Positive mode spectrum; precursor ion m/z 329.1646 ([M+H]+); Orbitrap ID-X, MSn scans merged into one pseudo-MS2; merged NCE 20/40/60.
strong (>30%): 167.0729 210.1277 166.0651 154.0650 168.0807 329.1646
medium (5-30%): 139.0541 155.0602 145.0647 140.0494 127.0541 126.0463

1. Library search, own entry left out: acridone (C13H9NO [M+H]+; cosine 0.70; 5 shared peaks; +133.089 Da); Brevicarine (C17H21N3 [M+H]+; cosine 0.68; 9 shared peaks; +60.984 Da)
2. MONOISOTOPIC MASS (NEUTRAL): 328.1576
3. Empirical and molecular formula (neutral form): C22H20N2O
4. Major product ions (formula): 155.0602 C10H7N2+, 127.0541 C10H7+, 126.0463 C10H6+
5. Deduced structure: CCCCc1nc2ccccc2c(=O)n1-c1ccc2ccccc2c1
